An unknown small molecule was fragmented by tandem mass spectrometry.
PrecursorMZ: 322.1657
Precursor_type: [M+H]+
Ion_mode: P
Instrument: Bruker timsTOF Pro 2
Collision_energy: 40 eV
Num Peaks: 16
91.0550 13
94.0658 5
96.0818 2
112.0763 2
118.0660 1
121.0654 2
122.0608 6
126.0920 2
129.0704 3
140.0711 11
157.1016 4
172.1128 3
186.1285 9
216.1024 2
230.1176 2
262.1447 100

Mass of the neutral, [M+H]+ basis: 322.1657 - 1.0073 = 321.1584 Da
For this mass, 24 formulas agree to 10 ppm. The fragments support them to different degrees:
C17H23NO5 +2.5 ppm, 98%
C11H24N5O4P +5.7 ppm, 94%
C10H20FN7O4 +7.3 ppm, 96%
C12H21F2N5O3 -8.8 ppm, 91%
Fragments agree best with C17H23NO5, which has 7 rings plus double bonds and a +2.5 ppm error.
Can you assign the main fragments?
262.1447 C15H20NO3+, loss of C2H4O2
186.1285 C13H16N+, loss of C4H8O5
172.1128 C12H14N+, loss of C5H10O5
140.0711 C7H10NO2+, loss of C10H14O3
122.0608 C7H8NO+, loss of C10H16O4
94.0658 C6H8N+, loss of C11H16O5
91.0550 C7H7+, loss of C10H17NO5; benzyl/tropylium
Matched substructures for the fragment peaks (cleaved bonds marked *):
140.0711 *CC1(C(=O)O)CCN(*)CC1
91.0550 *C(*)c1ccccc1
Best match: COCC1(C(=O)O)CCN(C(=O)C(OC)c2ccccc2)CC1 [C17H23NO5]
